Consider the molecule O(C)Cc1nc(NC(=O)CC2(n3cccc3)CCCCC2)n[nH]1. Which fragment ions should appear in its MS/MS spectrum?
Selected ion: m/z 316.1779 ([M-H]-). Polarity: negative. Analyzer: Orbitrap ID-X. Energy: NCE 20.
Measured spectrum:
strong (>30%): 249.135 [C12H17N4O2-] 316.177 [C16H22N5O2-]
medium (5-30%): 127.062 [C4H7N4O-]
weak (<5%): 66.034 [C4H4N-]
